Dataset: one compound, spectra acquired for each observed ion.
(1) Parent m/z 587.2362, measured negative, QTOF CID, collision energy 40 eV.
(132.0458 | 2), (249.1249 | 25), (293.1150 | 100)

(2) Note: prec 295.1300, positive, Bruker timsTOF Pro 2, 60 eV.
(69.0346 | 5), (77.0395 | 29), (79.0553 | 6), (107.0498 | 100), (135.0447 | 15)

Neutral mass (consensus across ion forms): 294.1217 from 587.2362 as [2M-H]-; 294.1227 from 295.1300 as [M+H]+
{"formula": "C14H18N2O5", "fragments": "from the [M+H]+ precursor, 135.0447 C8H7O2+, 107.0498 C7H7O+, 79.0553 C6H7+, 77.0395 C6H5+, 69.0346 C4H5O+", "smiles": "COC1COCC1NC(=O)NCc1ccc(C(=O)O)cc1"}
